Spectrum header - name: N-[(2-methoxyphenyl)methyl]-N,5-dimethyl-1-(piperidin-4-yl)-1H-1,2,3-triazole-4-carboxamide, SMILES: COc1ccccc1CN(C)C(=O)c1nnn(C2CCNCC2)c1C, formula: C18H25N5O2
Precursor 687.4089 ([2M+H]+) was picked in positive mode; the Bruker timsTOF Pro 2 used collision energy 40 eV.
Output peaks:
{"x": [82.0658, 84.0809, 91.0544, 121.0651, 153.1389, 165.1026, 244.1336, 261.1354, 273.1594, 344.2086],
 "RelativeIntensity": [3, 3, 5, 100, 4, 3, 2, 8, 11, 56]}
